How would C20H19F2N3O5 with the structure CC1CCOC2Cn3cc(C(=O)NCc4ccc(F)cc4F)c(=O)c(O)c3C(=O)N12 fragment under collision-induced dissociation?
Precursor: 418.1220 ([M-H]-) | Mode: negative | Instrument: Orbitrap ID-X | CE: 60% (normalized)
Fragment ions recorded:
**over 30%** 176.0225 [C8H4N2O3-] 177.0303 [C8H5N2O3-]
**5 to 30%** 41.9981 [CNO-] 110.0244 [C5H4NO2-] 136.0037 [C6H2NO3-] 148.0276 [C7H4N2O2-] 149.0354 [C7H5N2O2-] 277.0427 [C13H7F2N2O3-]
